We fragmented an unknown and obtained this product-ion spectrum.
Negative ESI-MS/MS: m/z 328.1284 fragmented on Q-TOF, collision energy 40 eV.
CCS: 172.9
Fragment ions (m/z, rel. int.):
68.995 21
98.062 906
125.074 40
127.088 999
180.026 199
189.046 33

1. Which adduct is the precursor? [M-H]-
2. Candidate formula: C15H18F3N3O2
3. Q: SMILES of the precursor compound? CCNC(=O)C1CN(C(=O)NC(c2ccccc2)C(F)(F)F)C1
